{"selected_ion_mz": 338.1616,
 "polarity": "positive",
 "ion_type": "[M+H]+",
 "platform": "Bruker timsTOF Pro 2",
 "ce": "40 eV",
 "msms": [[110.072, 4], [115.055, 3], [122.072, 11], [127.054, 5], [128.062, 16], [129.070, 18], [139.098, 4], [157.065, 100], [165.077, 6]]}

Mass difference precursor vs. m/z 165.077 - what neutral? C11H11NO
Q: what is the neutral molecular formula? C18H19N5O2
Which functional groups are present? urea, benzene ring, furan
Q: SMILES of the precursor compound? O=C(NCc1nnc2n1CCC2)NC(c1ccccc1)c1ccco1
